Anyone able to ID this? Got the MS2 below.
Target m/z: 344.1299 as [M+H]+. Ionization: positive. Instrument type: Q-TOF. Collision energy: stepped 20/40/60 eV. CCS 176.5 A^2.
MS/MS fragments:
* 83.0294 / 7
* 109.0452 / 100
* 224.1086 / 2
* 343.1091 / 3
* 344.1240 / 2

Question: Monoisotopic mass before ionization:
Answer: 343.1220
Question: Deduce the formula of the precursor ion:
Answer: C19H19FNO4+
Question: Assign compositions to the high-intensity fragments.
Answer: 109.0452 C7H6F+
Question: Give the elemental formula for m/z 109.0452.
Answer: C7H6F+
Question: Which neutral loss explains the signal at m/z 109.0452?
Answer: C12H13NO4
Question: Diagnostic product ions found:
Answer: 109.0452 = fluorobenzyl
Question: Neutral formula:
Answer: C19H18FNO4
Question: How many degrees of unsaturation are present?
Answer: 11
Question: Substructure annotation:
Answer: carboxylic acid, amide, benzene ring, pyrrolidine, aryl fluoride
Question: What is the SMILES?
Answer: O=C(O)C1CCN(C(=O)c2ccccc2OCc2ccc(F)cc2)C1
